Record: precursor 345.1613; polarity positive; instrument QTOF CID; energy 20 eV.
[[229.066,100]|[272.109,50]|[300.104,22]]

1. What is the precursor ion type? [M+H]+
2. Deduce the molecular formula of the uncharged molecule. C19H21FN2O3
3. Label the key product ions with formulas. 300.104 C17H15FNO3+, 272.109 C16H15FNO2+, 229.066 C14H10FO2+
4. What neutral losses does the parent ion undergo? C2H7N (dimethylamine or ethylamine) to 300.104
5. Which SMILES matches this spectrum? CC(NC(=O)c1cccc(COc2cccc(F)c2)c1)C(=O)N(C)C
